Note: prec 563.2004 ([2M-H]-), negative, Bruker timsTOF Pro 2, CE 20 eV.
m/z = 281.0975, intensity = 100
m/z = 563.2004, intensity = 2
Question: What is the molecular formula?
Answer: C13H18N2O3S
